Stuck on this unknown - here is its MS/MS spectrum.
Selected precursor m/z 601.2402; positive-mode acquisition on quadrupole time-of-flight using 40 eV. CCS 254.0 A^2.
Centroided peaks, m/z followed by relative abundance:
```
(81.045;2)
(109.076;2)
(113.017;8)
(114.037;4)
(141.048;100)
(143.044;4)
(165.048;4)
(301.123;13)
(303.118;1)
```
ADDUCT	[2M+H]+
FORMULA	C14H16N6S
SMILES	Cc1ccc(-n2nnnc2SCCCc2cn[nH]c2)cc1
